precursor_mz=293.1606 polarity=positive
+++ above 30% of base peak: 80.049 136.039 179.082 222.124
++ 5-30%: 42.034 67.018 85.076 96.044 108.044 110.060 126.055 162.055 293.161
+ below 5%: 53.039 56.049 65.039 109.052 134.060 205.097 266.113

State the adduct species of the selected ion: [M+H]+
Formulas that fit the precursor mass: C12H22F2N4S (0.0 ppm), C14H20N4O3 (-0.7 ppm), C14H28O2S2 (+0.9 ppm), C13H24O7 (+3.8 ppm); 8 CHNOPSFCl formulas within 5 ppm
Proposed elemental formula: C14H20N4O3
Which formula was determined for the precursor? C14H21N4O3+
What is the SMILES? CCNC(=O)N1CCN(C(=O)c2ccn(C)c(=O)c2)CC1
Instrument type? Orbitrap ID-X, MSn scans merged into one pseudo-MS2
Which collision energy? NCE 20/30/40/60 merged
